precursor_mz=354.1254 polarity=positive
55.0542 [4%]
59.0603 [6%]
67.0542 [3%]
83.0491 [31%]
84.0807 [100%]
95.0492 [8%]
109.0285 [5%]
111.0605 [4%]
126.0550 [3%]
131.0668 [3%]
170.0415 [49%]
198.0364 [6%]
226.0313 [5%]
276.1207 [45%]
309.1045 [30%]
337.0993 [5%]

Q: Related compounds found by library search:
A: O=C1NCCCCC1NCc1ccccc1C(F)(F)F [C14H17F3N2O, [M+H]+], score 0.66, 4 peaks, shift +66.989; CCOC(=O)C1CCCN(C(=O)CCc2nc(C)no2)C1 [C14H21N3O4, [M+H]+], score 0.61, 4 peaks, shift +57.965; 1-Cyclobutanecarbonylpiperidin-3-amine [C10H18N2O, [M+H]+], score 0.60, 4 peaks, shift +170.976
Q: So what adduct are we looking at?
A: [M+H]+
Q: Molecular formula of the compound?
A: C16H17F2N3O4
Q: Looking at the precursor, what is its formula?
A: C16H18F2N3O4+
Q: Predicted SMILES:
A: NC(=O)C1(NC(=O)CN2C(=O)C(F)(F)Oc3ccccc32)CCCC1
Q: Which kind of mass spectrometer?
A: Orbitrap ID-X
Q: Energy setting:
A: merged NCE 15/20/60
